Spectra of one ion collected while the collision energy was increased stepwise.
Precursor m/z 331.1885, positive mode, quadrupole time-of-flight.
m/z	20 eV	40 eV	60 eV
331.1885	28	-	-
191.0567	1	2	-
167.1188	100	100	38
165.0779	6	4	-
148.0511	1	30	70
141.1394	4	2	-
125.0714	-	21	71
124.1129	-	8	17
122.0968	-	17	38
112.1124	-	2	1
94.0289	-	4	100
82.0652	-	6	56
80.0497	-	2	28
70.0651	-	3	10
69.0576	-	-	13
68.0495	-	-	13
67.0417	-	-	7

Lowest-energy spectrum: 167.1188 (C9H15N2O+) on top. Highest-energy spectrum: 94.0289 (C5H4NO+) on top.
- Precursor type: [M+H]+
- Major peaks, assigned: 167.1188 C9H15N2O+, 148.0511 C7H6N3O+, 125.0714 C6H9N2O+, 124.1129 C8H14N+, 122.0968 C8H12N+, 94.0289 C5H4NO+, 82.0652 C5H8N+, 80.0497 C5H6N+
- Chemical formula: C16H22N6O2
- Top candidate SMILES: c1ccoc1-c1n[nH]c(CNC(=O)NCC2CCN(C3CC3)C2)n1
- Can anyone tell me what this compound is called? 3-[(1-cyclopropylpyrrolidin-3-yl)methyl]-1-{[3-(furan-2-yl)-1H-1,2,4-triazol-5-yl]methyl}urea
